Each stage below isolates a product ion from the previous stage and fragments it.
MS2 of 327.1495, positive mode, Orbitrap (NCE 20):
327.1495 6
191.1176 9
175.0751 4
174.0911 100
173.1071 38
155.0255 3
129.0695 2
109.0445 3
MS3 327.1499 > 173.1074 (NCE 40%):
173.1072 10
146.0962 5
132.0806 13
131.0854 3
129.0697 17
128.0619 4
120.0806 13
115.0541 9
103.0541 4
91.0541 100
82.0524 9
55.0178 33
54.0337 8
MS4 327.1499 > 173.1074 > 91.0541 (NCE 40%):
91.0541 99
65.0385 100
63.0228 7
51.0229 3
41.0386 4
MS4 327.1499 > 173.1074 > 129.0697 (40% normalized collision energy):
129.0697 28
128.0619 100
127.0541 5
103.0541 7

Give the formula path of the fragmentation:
C19H20FN2O2+ -(C8H7FO2)-> C11H13N2+ -(C4H6N2)-> C7H7+
C19H20FN2O2+ -(C8H7FO2)-> C11H13N2+ -(CH4N2)-> C10H9+
- which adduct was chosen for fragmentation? [M+H]+
- Determine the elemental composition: C19H19FN2O2
- Molecular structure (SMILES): O=C(Cc1cccc(F)c1)NC1CCC(=O)NC1c1ccccc1
